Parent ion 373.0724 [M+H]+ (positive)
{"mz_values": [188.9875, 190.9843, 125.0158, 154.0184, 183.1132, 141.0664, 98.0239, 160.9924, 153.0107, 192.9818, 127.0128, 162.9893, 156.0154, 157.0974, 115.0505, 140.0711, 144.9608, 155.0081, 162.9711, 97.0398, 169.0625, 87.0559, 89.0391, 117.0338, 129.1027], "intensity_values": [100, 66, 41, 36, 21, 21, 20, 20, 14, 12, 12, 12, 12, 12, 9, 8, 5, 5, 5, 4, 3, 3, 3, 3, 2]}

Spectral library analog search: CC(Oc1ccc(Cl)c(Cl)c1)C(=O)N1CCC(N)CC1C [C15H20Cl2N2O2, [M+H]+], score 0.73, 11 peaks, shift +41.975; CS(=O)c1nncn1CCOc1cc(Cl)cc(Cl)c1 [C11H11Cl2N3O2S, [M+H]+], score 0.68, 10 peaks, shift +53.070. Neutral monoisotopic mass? 372.0644. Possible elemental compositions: C16H18Cl2N2O4 (+2.0 ppm), C18H16F4S2 (+5.8 ppm), C15H15ClF2N4OS (+7.5 ppm), C11H5F5N10 (+8.7 ppm); 172 CHNOPSFCl formulas within 10 ppm. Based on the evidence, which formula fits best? C16H18Cl2N2O4. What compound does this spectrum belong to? 2-(2,4-dichlorophenoxy)-N-[2,5-dioxo-1-(propan-2-yl)pyrrolidin-3-yl]propanamide. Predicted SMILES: CC(Oc1ccc(Cl)cc1Cl)C(=O)NC1CC(=O)N(C(C)C)C1=O. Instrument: Bruker timsTOF Pro 2. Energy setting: 40 eV. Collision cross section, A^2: 185.1.
